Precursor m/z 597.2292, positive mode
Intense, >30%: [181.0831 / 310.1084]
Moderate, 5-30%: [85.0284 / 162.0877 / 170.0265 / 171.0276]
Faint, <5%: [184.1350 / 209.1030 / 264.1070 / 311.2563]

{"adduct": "[2M+Na]+", "formula": "C13H21NO4S", "smiles": "O=C(CCC1CCCCO1)NC1(C(=O)O)CCSC1", "instrument": "Bruker timsTOF Pro 2", "collision_energy": "60 eV", "ccs": "231.6"}
